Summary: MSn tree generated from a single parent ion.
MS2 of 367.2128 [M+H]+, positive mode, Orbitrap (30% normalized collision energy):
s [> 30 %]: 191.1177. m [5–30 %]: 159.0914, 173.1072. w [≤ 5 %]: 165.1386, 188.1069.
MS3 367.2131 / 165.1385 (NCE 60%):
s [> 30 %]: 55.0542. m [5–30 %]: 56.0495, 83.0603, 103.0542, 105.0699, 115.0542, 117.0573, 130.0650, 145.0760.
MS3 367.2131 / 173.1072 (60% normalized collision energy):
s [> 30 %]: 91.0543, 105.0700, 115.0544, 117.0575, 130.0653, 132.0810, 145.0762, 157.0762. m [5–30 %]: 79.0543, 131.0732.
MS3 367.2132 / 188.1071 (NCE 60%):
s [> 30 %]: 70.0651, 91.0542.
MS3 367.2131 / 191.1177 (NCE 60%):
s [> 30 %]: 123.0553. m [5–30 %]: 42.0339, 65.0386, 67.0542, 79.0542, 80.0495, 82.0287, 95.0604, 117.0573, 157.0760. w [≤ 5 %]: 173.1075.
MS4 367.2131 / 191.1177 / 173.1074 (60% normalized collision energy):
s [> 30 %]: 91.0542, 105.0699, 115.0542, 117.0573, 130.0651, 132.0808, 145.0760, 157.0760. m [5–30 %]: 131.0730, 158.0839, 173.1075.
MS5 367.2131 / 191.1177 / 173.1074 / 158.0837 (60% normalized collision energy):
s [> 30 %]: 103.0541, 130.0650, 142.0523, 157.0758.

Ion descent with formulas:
C21H27N4O2+, minus C11H10N2O2 gives C10H17N2+
C21H27N4O2+, minus C10H14N2O2 gives C11H13N2+
C21H27N4O2+, minus C10H12N2O gives C11H15N2O+, minus H2O gives C11H13N2+, minus CH3 gives C10H10N2+
Candidate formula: C21H26N4O2. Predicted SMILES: Cn1cc(C(=O)NCCC2C(=O)Nc3ccccc32)c(C2CCCCC2)n1.
